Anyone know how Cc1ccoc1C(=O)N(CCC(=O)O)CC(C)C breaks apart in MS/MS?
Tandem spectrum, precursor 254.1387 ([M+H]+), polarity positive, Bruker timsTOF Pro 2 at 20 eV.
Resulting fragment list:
109.0286: 100; 194.1184: 55; 86.0964: 21; 236.1289: 20; 254.1383: 9; 180.0656: 6; 130.0862: 4; 138.0555: 4
Ion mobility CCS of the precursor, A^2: 153.0
